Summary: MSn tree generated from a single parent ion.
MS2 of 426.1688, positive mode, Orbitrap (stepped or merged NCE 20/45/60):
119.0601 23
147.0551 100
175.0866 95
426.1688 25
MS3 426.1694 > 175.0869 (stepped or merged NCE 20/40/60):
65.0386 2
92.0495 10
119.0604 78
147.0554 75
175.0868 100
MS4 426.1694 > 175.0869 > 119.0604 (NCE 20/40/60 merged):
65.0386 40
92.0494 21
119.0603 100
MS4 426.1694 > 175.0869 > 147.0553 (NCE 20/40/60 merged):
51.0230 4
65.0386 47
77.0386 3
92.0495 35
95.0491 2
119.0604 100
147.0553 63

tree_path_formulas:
C22H25ClN5O2+ -(C12H14ClN3O)-> C10H11N2O+ -(C3H4O)-> C7H7N2+
C22H25ClN5O2+ -(C12H14ClN3O)-> C10H11N2O+ -(C2H4)-> C8H7N2O+
ADDUCT: [M+H]+
FORMULA: C22H24ClN5O2
SMILES: O=c1[nH]c2ccccc2n1CCCN1CCC(n2c(=O)[nH]c3cc(Cl)ccc32)CC1
NAME: domperidone
